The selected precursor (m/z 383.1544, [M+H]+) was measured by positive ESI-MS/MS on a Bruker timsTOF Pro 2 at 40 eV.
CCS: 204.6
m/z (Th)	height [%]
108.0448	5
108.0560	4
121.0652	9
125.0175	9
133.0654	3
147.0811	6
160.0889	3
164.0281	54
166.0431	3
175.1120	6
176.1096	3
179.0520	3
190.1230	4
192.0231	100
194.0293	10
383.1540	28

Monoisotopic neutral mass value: 382.1463. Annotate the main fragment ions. 192.0231 C8H6N3OS+; 175.1120 C12H15O+; 164.0281 C7H6N3S+; 125.0175 C5H5N2S+; 121.0652 C8H9O+. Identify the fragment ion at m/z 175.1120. C12H15O+. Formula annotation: C20H22N4O2S. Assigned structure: s1c(C(=O)N2CCC(c3cccc(OC)c3)CC2)cnc1-c1cnn(C)c1.
